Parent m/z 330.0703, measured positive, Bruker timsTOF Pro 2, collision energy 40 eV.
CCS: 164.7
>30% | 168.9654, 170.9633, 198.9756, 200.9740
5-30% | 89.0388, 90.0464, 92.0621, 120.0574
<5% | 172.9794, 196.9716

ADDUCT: [M+H]+
NEUTRAL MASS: 329.0627
PRECURSOR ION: C14H21BrNO3+
FRAGMENTS: 198.9756 C8H8BrO+; 168.9654 C7H6Br+; 120.0574 C8H8O+; 92.0621 C7H8+; 90.0464 C7H6+; 89.0388 C7H5+
FORMULA: C14H20BrNO3
RDBE: 5
GROUPS: alcohol; methoxy; tertiary amine; benzene ring; pyrrolidine; aryl bromide
SMILES: O(C)C1CC(CO)N(Cc2ccc(Br)cc2OC)C1
NAME: [(2S,4S)-1-[(4-bromo-2-methoxyphenyl)methyl]-4-methoxypyrrolidin-2-yl]methanol
